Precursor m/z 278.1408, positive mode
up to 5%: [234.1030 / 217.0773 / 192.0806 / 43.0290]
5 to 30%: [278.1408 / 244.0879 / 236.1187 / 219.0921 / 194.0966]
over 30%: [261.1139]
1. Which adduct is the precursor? [M+H]+
2. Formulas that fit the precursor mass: C13H24FNS2 (+0.4 ppm), C13H16FN5O (-1.3 ppm), C16H15N5 (+2.8 ppm), C12H20FNO5 (+3.5 ppm), C12H23NO4S (-4.5 ppm); 7 CHNOPSFCl formulas within 5 ppm
3. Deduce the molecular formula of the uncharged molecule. C16H15N5
4. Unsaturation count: 12
5. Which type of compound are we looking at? Indoles
6. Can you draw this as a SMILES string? N=C(N)c1ccc(-c2cc3ccc(C(=N)N)cc3[nH]2)cc1
7. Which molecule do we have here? dapi
8. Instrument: Orbitrap ID-X
9. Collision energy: 45% (normalized)
